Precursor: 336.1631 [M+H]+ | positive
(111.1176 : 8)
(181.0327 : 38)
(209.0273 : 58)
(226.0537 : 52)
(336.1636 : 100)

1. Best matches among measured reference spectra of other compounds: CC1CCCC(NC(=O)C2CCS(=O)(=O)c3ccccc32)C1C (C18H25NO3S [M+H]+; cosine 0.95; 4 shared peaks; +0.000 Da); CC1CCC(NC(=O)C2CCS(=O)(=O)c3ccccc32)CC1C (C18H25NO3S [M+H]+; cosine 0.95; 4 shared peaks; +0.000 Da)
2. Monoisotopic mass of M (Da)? 335.1555
3. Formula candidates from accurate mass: C18H25NO3S (+0.9 ppm), C10H21N7O6 (+1.5 ppm), C16H27F2NS2 (+1.6 ppm), C13H25F4NO2S (+4.8 ppm), C15H24ClF2N3O (-5.3 ppm); 37 CHNOPSFCl formulas within 10 ppm
4. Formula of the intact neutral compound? C18H25NO3S
5. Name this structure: N-(2,6-dimethylcyclohexyl)-1,1-dioxo-3,4-dihydro-2H-1lambda6-benzothiopyran-4-carboxamide
6. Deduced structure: c1ccc2c(c1)C(C(=O)NC1C(C)CCCC1C)CCS2(=O)=O
7. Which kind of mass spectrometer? Bruker timsTOF Pro 2
8. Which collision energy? 20 eV
9. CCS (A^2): 176.9
